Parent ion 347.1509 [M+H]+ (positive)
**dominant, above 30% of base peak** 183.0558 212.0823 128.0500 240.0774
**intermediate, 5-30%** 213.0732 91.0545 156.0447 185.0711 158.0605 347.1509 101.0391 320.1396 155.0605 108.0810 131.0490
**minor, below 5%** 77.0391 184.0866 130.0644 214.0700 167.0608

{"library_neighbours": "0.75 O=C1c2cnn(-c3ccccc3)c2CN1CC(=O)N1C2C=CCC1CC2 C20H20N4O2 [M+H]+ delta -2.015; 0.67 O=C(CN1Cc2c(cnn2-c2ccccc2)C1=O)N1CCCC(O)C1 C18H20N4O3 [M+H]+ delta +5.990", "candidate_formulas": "C16H27Cl2F3 (-1.6 ppm), C20H18N4O2 (+1.9 ppm), C10H24FN4O6P (+5.4 ppm), C16H24ClFN2O3 (-6.7 ppm); 72 CHNOPSFCl formulas within 10 ppm", "formula": "C20H18N4O2", "precursor_ion": "C20H19N4O2+", "diagnostic_ions": "91.0545 = benzyl/tropylium; 77.0391 = phenyl", "smiles": "O=C(CNC(=O)c1ccccc1-c1cncnc1)NCc1ccccc1", "instrument": "Bruker timsTOF Pro 2", "collision_energy": "20/40/60 eV combined", "ccs": "171.6"}
